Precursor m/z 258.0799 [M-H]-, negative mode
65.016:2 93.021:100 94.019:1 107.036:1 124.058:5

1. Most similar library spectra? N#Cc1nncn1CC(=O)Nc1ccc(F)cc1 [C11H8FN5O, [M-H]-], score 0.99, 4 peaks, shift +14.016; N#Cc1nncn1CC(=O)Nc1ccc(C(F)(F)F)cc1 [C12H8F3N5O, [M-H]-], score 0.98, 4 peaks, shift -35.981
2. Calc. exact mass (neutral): 259.0869
3. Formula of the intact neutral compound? C12H10FN5O
4. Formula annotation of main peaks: 124.058 C7H7FN-
5. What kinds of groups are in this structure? amide; nitrile; benzene ring; aryl fluoride
6. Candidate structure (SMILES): Fc1cc(NC(=O)Cn2cnnc2C#N)ccc1C
7. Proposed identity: 2-(3-cyano-4H-1,2,4-triazol-4-yl)-N-(3-fluoro-4-methylphenyl)acetamide
8. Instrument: Bruker timsTOF Pro 2
9. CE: 40 eV
10. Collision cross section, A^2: 156.1
